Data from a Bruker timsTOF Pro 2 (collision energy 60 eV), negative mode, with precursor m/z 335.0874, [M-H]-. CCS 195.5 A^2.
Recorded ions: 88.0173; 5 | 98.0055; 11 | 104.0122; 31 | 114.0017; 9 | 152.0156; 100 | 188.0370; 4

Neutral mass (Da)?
336.0944
Best-matching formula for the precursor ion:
C16H16FN2O3S-
Composition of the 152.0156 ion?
C7H3FNO2-
Elemental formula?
C16H17FN2O3S
Proposed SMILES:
c1(NC(=O)CC2CCCO2)ccc(Oc2nc(C)cs2)c(F)c1
